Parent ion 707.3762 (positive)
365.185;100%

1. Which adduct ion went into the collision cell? [2M+Na]+
2. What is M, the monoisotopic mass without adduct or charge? 342.1943
3. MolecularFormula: C20H26N2O3
4. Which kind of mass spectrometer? Bruker timsTOF Pro 2
5. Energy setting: 20/40/60 eV combined
6. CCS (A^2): 269.6
